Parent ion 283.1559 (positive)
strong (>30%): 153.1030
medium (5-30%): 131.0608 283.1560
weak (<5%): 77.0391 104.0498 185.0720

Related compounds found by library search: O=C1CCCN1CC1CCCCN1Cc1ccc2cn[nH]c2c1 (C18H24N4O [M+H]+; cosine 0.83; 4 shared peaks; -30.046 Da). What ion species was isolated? [M+H]+. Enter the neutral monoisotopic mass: 282.1481. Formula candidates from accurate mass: C16H18N4O (+2.0 ppm), C13H19FN4O2 (-2.1 ppm), C12H24ClFN2O2 (-8.5 ppm), C13H22N4OS (-10.0 ppm); 19 CHNOPSFCl formulas within 10 ppm. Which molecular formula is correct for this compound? C16H18N4O. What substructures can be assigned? aniline nitrogen, nitrile, benzene ring. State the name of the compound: 2-[3-(3-tert-butyl-1,2,4-oxadiazol-5-yl)azetidin-1-yl]benzonitrile. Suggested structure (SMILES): CC(C)(C)c1noc(C2CN(c3ccccc3C#N)C2)n1. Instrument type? Bruker timsTOF Pro 2. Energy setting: 20/40/60 eV combined. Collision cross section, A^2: 164.5.
